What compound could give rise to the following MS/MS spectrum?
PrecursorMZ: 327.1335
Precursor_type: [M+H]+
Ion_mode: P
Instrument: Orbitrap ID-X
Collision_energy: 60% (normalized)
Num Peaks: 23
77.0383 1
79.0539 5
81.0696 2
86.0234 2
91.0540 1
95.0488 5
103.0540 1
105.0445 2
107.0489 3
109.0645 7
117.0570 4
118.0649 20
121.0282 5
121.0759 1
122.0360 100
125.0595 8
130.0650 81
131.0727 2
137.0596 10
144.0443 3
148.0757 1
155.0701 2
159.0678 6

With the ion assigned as [M+H]+, the free molecule has mass 327.1335 - 1.0073 = 326.1262.
Filtering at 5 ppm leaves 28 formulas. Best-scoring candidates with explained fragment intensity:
C13H19ClN6O2 +1.3 ppm, 99%
C18H18N2O4 -1.3 ppm, 100%
C12H19N6O3P +1.8 ppm, 100%
C11H15FN8O3 +3.4 ppm, 100%
C15H19FN2O5 -4.8 ppm, 100%
Fragment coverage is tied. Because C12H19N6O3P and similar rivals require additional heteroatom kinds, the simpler C18H18N2O4 is chosen (-1.3 ppm; RDBE 11).
Fragments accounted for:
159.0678 C10H9NO+, loss of C8H10NO3
137.0596 C8H9O2+, loss of C10H10N2O2
130.0650 C9H8N+, loss of C9H11NO4
125.0595 C7H9O2+, loss of C11H10N2O2
122.0360 C7H6O2+, loss of C11H13N2O2
118.0649 C8H8N+, loss of C10H11NO4
109.0645 C7H9O+, loss of C11H10N2O3
Each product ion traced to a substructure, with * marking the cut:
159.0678 *CC(=O)N1c2ccccc2CC1*
137.0596 *COc1ccccc1OC
125.0595 *Oc1ccccc1OC
122.0360 *Oc1ccccc1OC
Correct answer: COc1ccccc1OCC(=O)N1c2ccccc2CC1C(N)=O with formula C18H18N2O4
